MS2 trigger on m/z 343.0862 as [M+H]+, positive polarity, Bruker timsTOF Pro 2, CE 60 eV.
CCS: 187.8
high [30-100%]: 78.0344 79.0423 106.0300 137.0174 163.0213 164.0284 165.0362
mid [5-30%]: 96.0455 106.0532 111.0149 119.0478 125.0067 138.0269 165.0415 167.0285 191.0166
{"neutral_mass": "342.0787", "precursor_ion": "C16H15N4O3S+", "fragments": "167.0285 C7H7N2OS+, 164.0284 C7H6N3S+, 106.0300 C6H4NO+, 79.0423 C5H5N+, 78.0344 C5H4N+", "formula": "C16H14N4O3S", "rdbe": "12", "groups": "amide, carbamate, benzene ring, pyridine, thiazole", "smiles": "C(C)OC(=O)Nc1nc2ccc(NC(=O)c3ccncc3)cc2s1"}
